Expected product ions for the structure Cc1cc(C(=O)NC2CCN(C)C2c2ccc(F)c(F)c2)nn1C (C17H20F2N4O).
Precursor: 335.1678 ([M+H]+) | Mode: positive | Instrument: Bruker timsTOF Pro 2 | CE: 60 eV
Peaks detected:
123.056 100 C6H7N2O+
127.036 20 C7H5F2+
133.045 20 C9H6F+
145.045 4 C10H6F+
151.036 6 C9H5F2+
153.038 2 C8H5F2N+
153.051 11 C9H7F2+
154.049 5
164.043 4 C10H6F2+
165.051 2 C10H7F2+
179.055 7 C10H7F2N+
180.062 6 C10H8F2N+
181.069 4 C10H9F2N+
194.078 9 C11H10F2N+
196.093 9 C11H12F2N+
Collision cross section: 181.6
